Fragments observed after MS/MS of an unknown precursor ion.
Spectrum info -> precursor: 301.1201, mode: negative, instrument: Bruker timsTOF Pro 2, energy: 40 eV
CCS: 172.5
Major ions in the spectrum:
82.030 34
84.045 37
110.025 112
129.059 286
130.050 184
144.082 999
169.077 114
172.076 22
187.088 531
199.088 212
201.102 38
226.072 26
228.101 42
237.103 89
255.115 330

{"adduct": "[M-H]-", "formula": "C16H18N2O4", "smiles": "c1cc(CC)c2cc(C(=O)N3CCC(O)(C(=O)O)C3)[nH]c2c1"}
